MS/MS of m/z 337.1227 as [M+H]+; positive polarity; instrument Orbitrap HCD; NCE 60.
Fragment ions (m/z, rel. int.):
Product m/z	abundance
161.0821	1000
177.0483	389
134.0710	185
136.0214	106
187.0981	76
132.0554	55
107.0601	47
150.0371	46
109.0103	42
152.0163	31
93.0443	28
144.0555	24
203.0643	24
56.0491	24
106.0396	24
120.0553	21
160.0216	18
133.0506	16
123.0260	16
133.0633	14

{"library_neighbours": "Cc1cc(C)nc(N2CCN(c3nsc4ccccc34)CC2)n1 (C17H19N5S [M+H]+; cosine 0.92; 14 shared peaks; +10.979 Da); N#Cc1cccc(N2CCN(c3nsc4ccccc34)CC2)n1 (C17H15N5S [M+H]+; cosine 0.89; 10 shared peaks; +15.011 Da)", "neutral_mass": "336.1157", "formula": "C17H16N6S", "precursor_ion": "C17H17N6S+", "smiles": "c1ccc2c(N3CCN(c4nccn5nccc45)CC3)nsc2c1"}
